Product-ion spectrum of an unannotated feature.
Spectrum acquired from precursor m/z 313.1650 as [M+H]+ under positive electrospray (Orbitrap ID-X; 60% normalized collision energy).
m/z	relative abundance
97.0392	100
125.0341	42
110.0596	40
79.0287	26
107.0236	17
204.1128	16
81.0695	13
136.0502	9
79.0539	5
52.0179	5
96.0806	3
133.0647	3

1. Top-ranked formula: C17H20N4O2
2. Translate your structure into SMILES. c1cnc(C(=O)N2CCC(COc3ccncc3C)CC2)cn1
3. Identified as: 2-(4-{[(3-methylpyridin-4-yl)oxy]methyl}piperidine-1-carbonyl)pyrazine
